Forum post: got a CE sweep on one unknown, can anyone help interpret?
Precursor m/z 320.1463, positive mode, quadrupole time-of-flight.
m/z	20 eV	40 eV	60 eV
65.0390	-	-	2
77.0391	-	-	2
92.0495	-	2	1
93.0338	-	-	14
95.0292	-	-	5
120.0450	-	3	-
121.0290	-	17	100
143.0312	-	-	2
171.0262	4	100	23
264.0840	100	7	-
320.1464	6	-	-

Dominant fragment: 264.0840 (C14H12F2NO2+) at low energy, 121.0290 (C7H5O2+) at high energy.
Adduct: [M+H]+. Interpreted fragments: 264.0840 C14H12F2NO2+, 171.0262 C8H5F2O2+, 121.0290 C7H5O2+, 93.0338 C6H5O+. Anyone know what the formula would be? C18H19F2NO2. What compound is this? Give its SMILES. CC(C)(C)c1ccccc1NC(=O)c1ccc(OC(F)F)cc1. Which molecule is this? N-(2-tert-butylphenyl)-4-(difluoromethoxy)benzamide.
